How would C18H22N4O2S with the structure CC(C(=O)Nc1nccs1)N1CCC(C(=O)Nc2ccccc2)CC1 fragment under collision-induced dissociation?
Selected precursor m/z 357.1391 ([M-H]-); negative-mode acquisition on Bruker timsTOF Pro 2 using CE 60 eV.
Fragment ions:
92.0507 (100, C6H6N-), 229.1348 (27, C14H17N2O-), 99.0024 (21, C3H3N2S-), 97.9941 (19, C3H2N2S-), 136.0514 (19), 203.1210 (12), 112.0519 (10), 206.0937 (7), 96.0335 (4, C4H4N2O-), 108.0205 (2)
Ion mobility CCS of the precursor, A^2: 198.2
